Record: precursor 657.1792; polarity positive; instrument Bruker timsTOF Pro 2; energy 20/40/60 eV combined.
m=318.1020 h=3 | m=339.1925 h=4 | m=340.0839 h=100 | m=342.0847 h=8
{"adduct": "[2M+Na]+", "formula": "C14H15N5O2S", "fragments": "340.0839 C14H15N5NaO2S+"}
